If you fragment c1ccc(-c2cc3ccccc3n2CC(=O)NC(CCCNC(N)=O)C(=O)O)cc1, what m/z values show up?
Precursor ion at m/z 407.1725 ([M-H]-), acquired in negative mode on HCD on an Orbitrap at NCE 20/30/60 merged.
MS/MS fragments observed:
41.9979:4 131.0816:100 174.0871:22 192.0806:5 204.0806:17 206.0960:4 320.1754:4 364.1647:29 390.1440:2 407.1708:7
